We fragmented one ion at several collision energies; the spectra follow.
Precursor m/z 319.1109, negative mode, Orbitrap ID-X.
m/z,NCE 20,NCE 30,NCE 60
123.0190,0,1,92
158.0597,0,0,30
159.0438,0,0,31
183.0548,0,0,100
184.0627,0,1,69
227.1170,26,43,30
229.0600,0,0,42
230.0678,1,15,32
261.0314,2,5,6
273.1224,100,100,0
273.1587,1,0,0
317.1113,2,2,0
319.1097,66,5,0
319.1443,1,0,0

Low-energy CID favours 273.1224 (C15H17N2O3-), whereas high-energy CID favours 183.0548 (C11H7N2O-).
Adduct: [M-H]-
Fragments: 273.1224 C15H17N2O3-, 230.0678 C12H10N2O3-, 229.0600 C12H9N2O3-, 227.1170 C14H15N2O-, 184.0627 C11H8N2O-, 183.0548 C11H7N2O-, 123.0190 C5H3N2O2-
Formula: C16H20N2O3S
Smiles: CCCOc1ccc(Cc2c(O)nc(SC)[nH]c2=O)cc1C
